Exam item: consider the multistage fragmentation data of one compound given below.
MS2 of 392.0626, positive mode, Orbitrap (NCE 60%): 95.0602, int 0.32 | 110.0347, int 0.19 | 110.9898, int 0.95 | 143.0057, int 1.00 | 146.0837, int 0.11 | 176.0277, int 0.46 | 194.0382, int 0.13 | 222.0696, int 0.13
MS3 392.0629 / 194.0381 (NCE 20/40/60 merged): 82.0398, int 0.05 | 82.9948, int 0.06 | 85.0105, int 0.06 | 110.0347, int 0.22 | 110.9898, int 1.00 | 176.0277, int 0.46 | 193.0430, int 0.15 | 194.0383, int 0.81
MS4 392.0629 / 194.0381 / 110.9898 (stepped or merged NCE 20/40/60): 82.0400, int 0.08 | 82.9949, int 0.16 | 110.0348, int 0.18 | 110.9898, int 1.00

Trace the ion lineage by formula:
C18H16ClFN3O2S+, minus C10H8ClFO gives C8H8N3OS+
Which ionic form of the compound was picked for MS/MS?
[M+H]+
Best-fit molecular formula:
C18H15ClFN3O2S
What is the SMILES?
O=C(Cc1c(F)cccc1Cl)N1CCC(c2noc(-c3ccsc3)n2)C1
